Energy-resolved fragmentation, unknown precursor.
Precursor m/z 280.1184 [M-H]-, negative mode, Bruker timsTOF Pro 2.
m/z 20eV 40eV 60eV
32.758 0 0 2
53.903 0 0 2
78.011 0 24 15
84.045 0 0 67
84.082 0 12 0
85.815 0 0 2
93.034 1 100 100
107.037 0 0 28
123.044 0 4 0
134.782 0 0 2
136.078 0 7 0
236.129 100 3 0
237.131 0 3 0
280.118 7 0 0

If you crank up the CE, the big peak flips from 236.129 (C13H18NO3-) to 93.034 (C6H5O-).
FRAGMENTS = 236.129 C13H18NO3-; 107.037 C6H5NO-; 93.034 C6H5O-; 84.082 C5H10N-; 84.045 C4H6NO-; 78.011 C5H2O-
FORMULA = C14H19NO5
SMILES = CCc1oc(C(=O)N2CCOCCC2C)cc1C(=O)O
